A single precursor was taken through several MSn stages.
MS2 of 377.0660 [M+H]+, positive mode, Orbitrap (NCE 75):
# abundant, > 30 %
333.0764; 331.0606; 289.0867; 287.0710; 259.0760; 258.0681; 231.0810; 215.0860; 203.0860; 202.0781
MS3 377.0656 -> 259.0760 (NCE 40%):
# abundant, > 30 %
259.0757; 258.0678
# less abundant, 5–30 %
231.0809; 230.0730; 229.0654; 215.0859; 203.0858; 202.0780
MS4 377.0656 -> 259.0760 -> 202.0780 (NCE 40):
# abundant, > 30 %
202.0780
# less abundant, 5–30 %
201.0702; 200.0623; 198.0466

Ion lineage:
C21H13O7+ -(C3H2O5)-> C18H11O2+
Which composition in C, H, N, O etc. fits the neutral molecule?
C21H12O7
Chemical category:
Benzopyrans / 1-benzopyrans
Suggested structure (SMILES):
O=C(O)c1ccc2c(c1)C(=O)OC21c2ccc(O)cc2Oc2cc(O)ccc21
Any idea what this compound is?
5-Carboxyfluorescein
